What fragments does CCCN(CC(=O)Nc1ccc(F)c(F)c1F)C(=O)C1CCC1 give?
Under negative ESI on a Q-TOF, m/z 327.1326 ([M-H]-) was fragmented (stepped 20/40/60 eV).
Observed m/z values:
<pre>
106.0103 : 4 [C6HFN-]
134.0049 : 4 [C7HFNO-]
140.1086 : 3 [C8H14NO-]
143.0193 : 9
146.0224 : 13 [C6H3F3N-]
154.0111 : 69 [C7H2F2NO-]
167.0192 : 4 [C8H3F2NO-]
194.0412 : 5
225.0845 : 12 [C11H11F2N2O-]
235.0324 : 5 [C11H5F2N2O2-]
236.0401 : 24 [C11H6F2N2O2-]
245.0911 : 13 [C11H12F3N2O-]
264.0720 : 25 [C13H10F2N2O2-]
279.0957 : 22 [C14H13F2N2O2-]
307.1269 : 100 [C16H17F2N2O2-]
327.1332 : 58 [C16H18F3N2O2-]
</pre>
Collision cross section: 176.2
